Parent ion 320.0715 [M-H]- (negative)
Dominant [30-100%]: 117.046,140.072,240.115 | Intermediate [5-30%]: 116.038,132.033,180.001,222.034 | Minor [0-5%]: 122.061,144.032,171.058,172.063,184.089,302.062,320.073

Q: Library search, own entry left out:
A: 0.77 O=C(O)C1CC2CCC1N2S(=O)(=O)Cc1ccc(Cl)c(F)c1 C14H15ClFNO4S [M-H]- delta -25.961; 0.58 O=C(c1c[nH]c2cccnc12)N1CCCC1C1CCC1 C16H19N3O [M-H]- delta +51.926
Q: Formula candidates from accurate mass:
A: C14H21ClFNS2 (-0.1 ppm), C14H15N3O4S (+1.4 ppm), C11H19ClF3NO2S (+3.3 ppm), C17H11F4NO (+3.4 ppm), C13H18F2NO2PS (+7.4 ppm); 71 CHNOPSFCl formulas within 10 ppm
Q: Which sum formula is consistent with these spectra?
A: C14H15N3O4S
Q: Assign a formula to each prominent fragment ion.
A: 302.062 C14H12N3O3S-, 222.034 C9H8N3O2S-, 180.001 C7H4N2O2S-, 140.072 C7H10NO2-, 122.061 C7H8NO-, 117.046 C7H5N2-, 116.038 C7H4N2-
Q: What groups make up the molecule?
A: carboxylic acid; sulfonamide; pyridine; pyrrolidine
Q: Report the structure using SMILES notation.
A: c12ncccc1c(S(=O)(=O)N1C3CCC1C(C(=O)O)C3)c[nH]2
Q: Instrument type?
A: Bruker timsTOF Pro 2
Q: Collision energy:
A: 40 eV
Q: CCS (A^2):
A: 164.5
